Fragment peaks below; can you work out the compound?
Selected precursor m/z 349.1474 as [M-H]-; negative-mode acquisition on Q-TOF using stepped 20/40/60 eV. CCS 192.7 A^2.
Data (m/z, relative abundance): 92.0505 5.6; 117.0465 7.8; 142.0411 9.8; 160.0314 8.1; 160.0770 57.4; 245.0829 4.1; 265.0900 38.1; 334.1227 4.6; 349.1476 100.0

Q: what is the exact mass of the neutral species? 350.1543
Identify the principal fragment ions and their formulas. 265.0900 C15H10FN4-; 160.0770 C10H10NO-; 160.0314 C8H3FN3-; 142.0411 C8H4N3-; 92.0505 C6H6N-
Molecular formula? C20H19FN4O
What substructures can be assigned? amide, aniline nitrogen, benzene ring, pyrimidine, aryl fluoride
What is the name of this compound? N-(4-{1-[(8-fluoroquinazolin-4-yl)amino]ethyl}phenyl)cyclopropanecarboxamide
Annotation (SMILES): CC(Nc1ncnc2c(F)cccc12)c1ccc(NC(=O)C2CC2)cc1
